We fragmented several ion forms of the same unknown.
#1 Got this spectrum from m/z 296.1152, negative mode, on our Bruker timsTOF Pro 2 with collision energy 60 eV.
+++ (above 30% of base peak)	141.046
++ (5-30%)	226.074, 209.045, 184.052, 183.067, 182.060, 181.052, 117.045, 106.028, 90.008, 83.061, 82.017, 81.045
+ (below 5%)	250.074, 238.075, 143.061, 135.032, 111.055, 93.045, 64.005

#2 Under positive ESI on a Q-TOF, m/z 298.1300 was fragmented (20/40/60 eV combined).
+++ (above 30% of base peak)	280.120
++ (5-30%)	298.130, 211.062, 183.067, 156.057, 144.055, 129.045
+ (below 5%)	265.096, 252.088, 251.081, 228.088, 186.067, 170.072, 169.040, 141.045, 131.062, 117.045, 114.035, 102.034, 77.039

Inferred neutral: 297.1225 from 296.1152 as [M-H]-, 297.1227 from 298.1300 as [M+H]+
{"formula": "C15H15N5O2", "fragments": "from the [M+H]+ precursor, 280.120 C15H14N5O+; 265.096 C14H11N5O+; 228.088 C11H10N5O+; 211.062 C11H7N4O+; 183.067 C10H7N4+", "smiles": "C1CC1(CO)Nc1nc2c(cnn2-c2ccccc2)c(=O)[nH]1"}
